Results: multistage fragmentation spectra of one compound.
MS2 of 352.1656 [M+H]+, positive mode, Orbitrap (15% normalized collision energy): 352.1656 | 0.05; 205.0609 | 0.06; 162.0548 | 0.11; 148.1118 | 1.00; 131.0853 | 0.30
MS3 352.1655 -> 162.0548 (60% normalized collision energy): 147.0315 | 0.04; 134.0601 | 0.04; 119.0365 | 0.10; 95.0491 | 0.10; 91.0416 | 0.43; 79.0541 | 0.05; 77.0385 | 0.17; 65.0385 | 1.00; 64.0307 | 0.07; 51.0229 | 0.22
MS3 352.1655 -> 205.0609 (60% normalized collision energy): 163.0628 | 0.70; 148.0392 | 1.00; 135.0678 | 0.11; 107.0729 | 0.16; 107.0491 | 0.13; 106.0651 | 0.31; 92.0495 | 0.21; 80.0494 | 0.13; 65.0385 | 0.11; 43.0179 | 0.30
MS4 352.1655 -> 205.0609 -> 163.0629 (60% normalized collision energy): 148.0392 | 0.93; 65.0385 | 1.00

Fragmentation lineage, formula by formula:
C20H22N3O3+ -(C11H14N2O)-> C9H8NO2+
C20H22N3O3+ -(C10H13N)-> C10H9N2O3+ -(CNO)-> C9H9NO2+
{"formula": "C20H21N3O3", "smiles": "Cn1c(=O)oc2ccc(CNC(=O)NCC3CC3c3ccccc3)cc21"}
